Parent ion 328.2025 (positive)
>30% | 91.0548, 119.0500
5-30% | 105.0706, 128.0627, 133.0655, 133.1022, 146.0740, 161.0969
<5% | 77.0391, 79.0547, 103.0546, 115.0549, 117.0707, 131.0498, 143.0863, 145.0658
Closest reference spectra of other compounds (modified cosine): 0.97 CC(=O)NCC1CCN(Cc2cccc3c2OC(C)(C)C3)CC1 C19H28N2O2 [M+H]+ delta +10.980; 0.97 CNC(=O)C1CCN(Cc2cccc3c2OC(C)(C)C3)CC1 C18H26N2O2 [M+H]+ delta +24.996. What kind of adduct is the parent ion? [M+H]+. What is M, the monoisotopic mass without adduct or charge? 327.1947. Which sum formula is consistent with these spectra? C19H25N3O2. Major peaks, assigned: 161.0969 C11H13O+; 119.0500 C8H7O+; 91.0548 C7H7+. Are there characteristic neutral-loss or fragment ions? 91.0548 = benzyl/tropylium, 77.0391 = phenyl. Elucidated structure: Cn1ccnc1C1OCCC1NCc1cccc2c1OC(C)(C)C2. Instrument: Bruker timsTOF Pro 2. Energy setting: 60 eV. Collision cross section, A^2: 176.3.
